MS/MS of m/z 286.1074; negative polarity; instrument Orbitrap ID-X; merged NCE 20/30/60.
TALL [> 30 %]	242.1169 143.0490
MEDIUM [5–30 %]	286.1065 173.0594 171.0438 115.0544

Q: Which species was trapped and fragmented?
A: [M-H]-
Q: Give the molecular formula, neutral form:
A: C16H17NO4
Q: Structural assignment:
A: CC(C)C(NC(=O)c1cc2ccccc2cc1O)C(=O)O
